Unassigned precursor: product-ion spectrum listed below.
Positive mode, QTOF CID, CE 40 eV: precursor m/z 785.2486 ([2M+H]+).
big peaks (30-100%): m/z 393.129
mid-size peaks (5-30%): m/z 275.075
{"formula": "C17H15F3N6O2", "smiles": "Cn1cnc(C(=O)N2CCC(c3nc(-c4ccccc4)no3)(C(F)(F)F)C2)n1", "name": "5-[1-(1-methyl-1H-1,2,4-triazole-3-carbonyl)-3-(trifluoromethyl)pyrrolidin-3-yl]-3-phenyl-1,2,4-oxadiazole"}
